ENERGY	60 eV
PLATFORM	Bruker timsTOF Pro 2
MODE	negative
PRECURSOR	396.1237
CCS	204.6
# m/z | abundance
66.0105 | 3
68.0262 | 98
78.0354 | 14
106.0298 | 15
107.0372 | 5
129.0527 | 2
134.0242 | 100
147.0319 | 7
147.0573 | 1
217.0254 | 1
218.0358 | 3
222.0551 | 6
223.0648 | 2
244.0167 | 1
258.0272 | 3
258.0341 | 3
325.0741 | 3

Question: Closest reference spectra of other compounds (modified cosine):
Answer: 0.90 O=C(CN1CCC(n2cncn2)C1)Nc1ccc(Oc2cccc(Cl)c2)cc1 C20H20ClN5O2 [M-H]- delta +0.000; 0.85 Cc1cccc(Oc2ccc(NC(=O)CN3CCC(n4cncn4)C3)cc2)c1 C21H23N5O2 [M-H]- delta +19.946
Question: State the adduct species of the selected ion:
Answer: [M-H]-
Question: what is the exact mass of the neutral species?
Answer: 397.1306
Question: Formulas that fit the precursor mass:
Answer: C20H20ClN5O2 (+1.1 ppm), C19H20N5O3P (+1.5 ppm), C15H28ClF4NS2 (+5.5 ppm), C14H25Cl2N5O4 (+6.6 ppm), C13H24F5N3OS2 (+7.3 ppm); 136 CHNOPSFCl formulas within 10 ppm
Question: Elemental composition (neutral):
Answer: C20H20ClN5O2
Question: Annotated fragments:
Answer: 106.0298 C6H4NO-; 78.0354 C5H4N-; 68.0262 C2H2N3-
Question: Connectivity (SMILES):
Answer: O=C(CN1CCC(n2cncn2)C1)Nc1ccc(Oc2ccccc2Cl)cc1
